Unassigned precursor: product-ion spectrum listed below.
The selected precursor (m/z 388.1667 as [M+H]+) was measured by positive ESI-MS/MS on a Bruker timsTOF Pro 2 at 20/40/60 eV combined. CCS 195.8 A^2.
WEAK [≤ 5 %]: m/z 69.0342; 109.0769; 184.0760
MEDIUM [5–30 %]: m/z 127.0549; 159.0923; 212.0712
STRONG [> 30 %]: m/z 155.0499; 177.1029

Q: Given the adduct [M+H]+, what is the neutral mass? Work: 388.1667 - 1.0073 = 387.1594 Da.
We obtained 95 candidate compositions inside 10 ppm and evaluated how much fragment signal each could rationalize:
C20H22FN3O4 0.0 ppm, 99%
C18H24F3N3OS +0.5 ppm, 93%
C16H21N9OS +1.2 ppm, 93%
C23H21N3O3 +2.9 ppm, 99%
C13H19F2N9O3 +4.0 ppm, 93%
Parsimony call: C23H21N3O3 (+2.9 ppm, RDBE 15) beats C20H22FN3O4, which covers the fragments equally but needs more heteroatom kinds.
Top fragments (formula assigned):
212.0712 C13H10NO2+, loss of C10H12N2O
177.1029 C10H13N2O+, loss of C13H9NO2
159.0923 C10H11N2+, loss of C13H11NO3
155.0499 C11H7O+, loss of C12H15N3O2
127.0549 C10H7+, loss of C13H15N3O3
Putative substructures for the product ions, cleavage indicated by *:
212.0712 *C(=O)CNC(=O)c1ccc2ccccc2c1
177.1029 *Nc1ccccc1N1CCCC1=O
155.0499 *C(=O)c1ccc2ccccc2c1
127.0549 *c1ccc2ccccc2c1
Conclusion: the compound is c1(C(=O)NCC(=O)Nc2ccccc2N2CCCC2=O)ccc2ccccc2c1, formula C23H21N3O3.
